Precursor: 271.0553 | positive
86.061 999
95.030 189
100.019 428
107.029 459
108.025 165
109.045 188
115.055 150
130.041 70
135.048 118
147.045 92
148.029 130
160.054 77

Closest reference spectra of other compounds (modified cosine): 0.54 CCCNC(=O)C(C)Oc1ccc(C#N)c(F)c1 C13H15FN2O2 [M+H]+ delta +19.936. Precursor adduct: [M+H]+. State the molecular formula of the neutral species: C11H11FN2O3S. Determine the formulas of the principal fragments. 100.019 C7H2N+, 95.030 C6H4F+, 86.061 C4H8NO+. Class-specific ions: 109.045 = fluorobenzyl. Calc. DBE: 7. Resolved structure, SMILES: N#Cc1c(F)cccc1S(=O)(=O)N1CCOCC1. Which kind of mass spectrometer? Bruker timsTOF Pro 2. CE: 60 eV. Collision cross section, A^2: 148.7.
